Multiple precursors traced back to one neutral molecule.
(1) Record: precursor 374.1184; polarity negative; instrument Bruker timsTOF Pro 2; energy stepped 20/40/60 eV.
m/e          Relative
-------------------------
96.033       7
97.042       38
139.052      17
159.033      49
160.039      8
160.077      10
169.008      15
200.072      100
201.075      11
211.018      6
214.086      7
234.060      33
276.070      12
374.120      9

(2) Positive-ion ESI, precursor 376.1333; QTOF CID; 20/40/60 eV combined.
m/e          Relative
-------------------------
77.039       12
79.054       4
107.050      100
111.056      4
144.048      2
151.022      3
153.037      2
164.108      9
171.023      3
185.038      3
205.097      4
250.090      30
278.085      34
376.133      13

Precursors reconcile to 375.1257 from 374.1184 as [M-H]-, 375.1260 from 376.1333 as [M+H]+.
1. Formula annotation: C18H21N3O4S
2. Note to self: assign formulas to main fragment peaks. from the [M-H]- precursor, 234.060 C12H12NO2S-, 169.008 C6H5N2O2S-, 159.033 C9H5NO2-, 139.052 C6H7N2O2-, 97.042 C4H5N2O-
3. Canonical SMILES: C1CC1N(Cc1cccc(O)c1)C(=O)CSCC(=O)Nc1cc(C)on1
